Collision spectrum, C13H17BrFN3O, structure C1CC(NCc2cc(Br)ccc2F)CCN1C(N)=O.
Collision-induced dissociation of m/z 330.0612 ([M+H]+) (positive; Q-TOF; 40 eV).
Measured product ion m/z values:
strong (>30%): 186.9559 [C7H5BrF+]
medium (5-30%): 270.0288 [C12H14BrFN+] 84.0810 [C5H10N+]
weak (<5%): 313.0353 [C13H15BrFN2O+] 127.0871 [C6H11N2O+] 110.0609 [C6H8NO+] 108.0375 [C7H5F+]
